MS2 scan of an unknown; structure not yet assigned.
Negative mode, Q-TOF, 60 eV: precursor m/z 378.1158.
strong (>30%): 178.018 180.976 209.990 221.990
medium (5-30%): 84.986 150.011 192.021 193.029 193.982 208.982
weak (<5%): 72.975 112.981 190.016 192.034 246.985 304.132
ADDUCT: [M-H]-
FORMULA: C17H22ClN5OS
GROUPS: amide, tertiary amine, thioether, benzene ring, piperidine, aryl chloride
NAME: 2-{[5-(4-chlorophenyl)-4H-1,2,4-triazol-3-yl]sulfanyl}-N-(1-ethylpiperidin-4-yl)acetamide
SMILES: CCN1CCC(NC(=O)CSc2nnc(-c3ccc(Cl)cc3)[nH]2)CC1
